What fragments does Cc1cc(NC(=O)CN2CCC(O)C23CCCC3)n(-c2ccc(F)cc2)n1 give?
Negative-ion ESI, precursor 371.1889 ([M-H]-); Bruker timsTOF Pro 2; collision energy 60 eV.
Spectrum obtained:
Major, over 30%:
190.0787 [C10H9FN3-] / 122.0360 [C5H4N3O-]
Moderate, 5 to 30%:
247.0992 / 230.0740 [C12H9FN3O-] / 189.0692 / 159.0378 [C9H4FN2-] / 110.0413
Minor, up to 5%:
218.0738 [C11H9FN3O-] / 216.0593 [C11H7FN3O-] / 135.0359 / 81.0348 [C5H5O-]
Ion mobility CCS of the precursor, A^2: 196.4
